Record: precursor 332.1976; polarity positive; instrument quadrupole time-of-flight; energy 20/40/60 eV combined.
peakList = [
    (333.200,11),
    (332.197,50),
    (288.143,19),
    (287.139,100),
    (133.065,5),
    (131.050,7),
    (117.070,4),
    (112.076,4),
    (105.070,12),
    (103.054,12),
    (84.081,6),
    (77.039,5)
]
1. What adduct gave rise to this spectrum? [M+H]+
2. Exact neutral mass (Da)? 331.1896
3. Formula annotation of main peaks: 287.139 C16H19N2O3+, 133.065 C9H9O+, 131.050 C9H7O+, 117.070 C9H9+, 105.070 C8H9+, 103.054 C8H7+, 84.081 C5H10N+, 77.039 C6H5+
4. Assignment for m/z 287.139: C16H19N2O3+
5. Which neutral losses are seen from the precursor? C2H7N (dimethylamine or ethylamine) to 287.139
6. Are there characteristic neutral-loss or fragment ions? 77.039 = phenyl
7. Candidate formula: C18H25N3O3
8. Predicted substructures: amide; imide; urea; benzene ring
9. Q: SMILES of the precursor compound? C1(=O)NC(C(C)(C)C)C(=O)N1CCc1cccc(C(=O)N(C)C)c1
